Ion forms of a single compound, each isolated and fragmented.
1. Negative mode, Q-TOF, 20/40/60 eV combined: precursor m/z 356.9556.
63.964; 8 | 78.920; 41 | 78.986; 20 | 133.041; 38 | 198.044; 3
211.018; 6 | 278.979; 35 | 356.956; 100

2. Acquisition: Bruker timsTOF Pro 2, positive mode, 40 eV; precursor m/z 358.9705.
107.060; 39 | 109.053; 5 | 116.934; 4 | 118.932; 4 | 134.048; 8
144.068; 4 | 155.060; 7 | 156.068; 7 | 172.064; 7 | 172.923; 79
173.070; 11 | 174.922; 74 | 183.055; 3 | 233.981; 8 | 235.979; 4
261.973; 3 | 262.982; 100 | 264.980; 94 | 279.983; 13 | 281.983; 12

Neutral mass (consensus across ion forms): 357.9629 from 356.9556 as [M-H]-; 357.9632 from 358.9705 as [M+H]+
{"formula": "C12H11BrN2O4S", "fragments": "from the [M-H]- precursor, 278.979 C11H8BrN2O2-; 133.041 C7H5N2O-; 78.986 CH3O2S-; 78.920 Br-; 63.964 O2S-", "smiles": "c1ccc(NS(C)(=O)=O)c(NC(=O)c2ccc(Br)o2)c1", "name": "5-bromo-N-(2-methanesulfonamidophenyl)furan-2-carboxamide"}
